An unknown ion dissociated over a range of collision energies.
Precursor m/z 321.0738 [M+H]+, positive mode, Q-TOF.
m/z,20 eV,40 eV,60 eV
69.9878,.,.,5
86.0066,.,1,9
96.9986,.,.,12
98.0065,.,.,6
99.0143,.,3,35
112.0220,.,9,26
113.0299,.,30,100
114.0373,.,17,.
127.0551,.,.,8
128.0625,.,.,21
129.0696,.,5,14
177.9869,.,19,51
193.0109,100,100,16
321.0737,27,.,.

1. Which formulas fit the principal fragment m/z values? 129.0696 C10H9+, 128.0625 C10H8+, 114.0373 C5H8NS+, 113.0299 C5H7NS+, 112.0220 C5H6NS+, 99.0143 C4H5NS+, 96.9986 C4H3NS+
2. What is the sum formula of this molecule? C15H16N2O2S2
3. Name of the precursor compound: 11-[(2-ethyl-1,3-thiazol-5-yl)sulfonyl]-11-azatricyclo[6.2.1.0,2,7]undeca-2,4,6-triene
4. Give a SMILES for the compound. s1c(S(=O)(=O)N2C3CCC2c2ccccc23)cnc1CC
